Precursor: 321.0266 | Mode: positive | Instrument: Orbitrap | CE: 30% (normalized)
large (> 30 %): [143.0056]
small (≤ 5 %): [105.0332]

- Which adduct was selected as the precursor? [M+H]+
- MONOISOTOPIC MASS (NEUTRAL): 320.0186
- What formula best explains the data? C15H10ClFN2OS
- MS2 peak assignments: 143.0056 C7H5ClF+
- Groups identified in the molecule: thioether, benzene ring, aryl fluoride, aryl chloride
- Please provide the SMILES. c1(F)cccc(Cl)c1CSc1nnc(-c2ccccc2)o1
